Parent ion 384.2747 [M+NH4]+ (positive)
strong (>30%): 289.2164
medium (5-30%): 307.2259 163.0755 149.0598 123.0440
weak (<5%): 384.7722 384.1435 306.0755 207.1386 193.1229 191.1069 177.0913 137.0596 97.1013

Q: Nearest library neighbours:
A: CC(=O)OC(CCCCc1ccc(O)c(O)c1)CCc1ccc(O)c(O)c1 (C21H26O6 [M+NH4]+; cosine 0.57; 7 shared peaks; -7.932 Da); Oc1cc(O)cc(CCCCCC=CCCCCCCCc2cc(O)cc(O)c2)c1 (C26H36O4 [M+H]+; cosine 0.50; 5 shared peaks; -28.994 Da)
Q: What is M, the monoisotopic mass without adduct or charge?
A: 366.2406
Q: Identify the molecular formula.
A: C21H34O5
Q: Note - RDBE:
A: 5
Q: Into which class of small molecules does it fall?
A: Fatty alcohols
Q: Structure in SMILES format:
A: CC(=O)OC(CCCCCCCCCC(C)O)Cc1cc(O)cc(O)c1
Q: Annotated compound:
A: [(2R,12S)-1-(3,5-dihydroxyphenyl)-12-hydroxytridecan-2-yl] acetate
Q: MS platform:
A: Orbitrap ID-X
Q: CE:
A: NCE 20
